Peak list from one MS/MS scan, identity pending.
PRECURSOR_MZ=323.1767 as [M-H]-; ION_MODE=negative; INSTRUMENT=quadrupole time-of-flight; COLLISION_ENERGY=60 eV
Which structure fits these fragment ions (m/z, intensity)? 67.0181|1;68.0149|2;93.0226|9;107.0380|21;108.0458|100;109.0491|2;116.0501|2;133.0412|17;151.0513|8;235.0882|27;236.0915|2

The [M-H]- assignment implies a neutral mass of 323.1767 + 1.0073 = 324.1840 Da.
Mass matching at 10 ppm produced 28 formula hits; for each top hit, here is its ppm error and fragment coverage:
C11H26FN6O2P +0.3 ppm, 84%
C20H24N2O2 +0.6 ppm, 96%
C10H22F2N8O2 +1.8 ppm, 84%
C15H25ClN6 +3.3 ppm, 96%
C13H21FN8O +5.4 ppm, 93%
Explained-intensity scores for C20H24N2O2 and C15H25ClN6 are indistinguishable; the molecular formula is C20H24N2O2 (+0.6 ppm, RDBE 10).
The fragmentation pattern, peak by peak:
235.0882 C15H11N2O-, loss of C5H12O
133.0412 C7H5N2O-, loss of C13H18O
108.0458 C6H6NO-, loss of C14H17NO
107.0380 C6H5NO-, loss of C14H18NO
93.0226 C5H3NO-, loss of C15H20NO
The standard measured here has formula C20H24N2O2 and structure Cc1cc(=O)c(C(=O)NC2c3ccccc3CCC2C(C)C)c[nH]1.
